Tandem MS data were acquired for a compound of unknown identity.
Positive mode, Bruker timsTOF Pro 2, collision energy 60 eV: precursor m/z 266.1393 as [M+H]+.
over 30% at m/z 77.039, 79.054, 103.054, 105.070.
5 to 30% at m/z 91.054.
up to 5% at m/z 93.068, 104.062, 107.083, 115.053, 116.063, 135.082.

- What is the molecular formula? C14H19NO4
- Candidate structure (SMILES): COC(=O)CNC(=O)CCOc1ccc(C)cc1C
